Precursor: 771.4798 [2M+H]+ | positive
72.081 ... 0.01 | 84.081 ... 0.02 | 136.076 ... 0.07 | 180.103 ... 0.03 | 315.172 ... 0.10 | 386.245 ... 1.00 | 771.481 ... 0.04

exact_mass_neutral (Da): 385.2365. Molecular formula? C22H31N3O3. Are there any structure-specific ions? 84.081 = tetrahydropyridinium (piperidine type). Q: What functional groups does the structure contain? amide; lactam; methoxy; tertiary amine; benzene ring; piperidine; pyrrolidine. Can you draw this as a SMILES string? COc1ccccc1N1CC(C(=O)N2CCC(C)(N3CCCC3)CC2)CC1=O. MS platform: Bruker timsTOF Pro 2. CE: stepped 20/40/60 eV. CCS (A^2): 275.8.
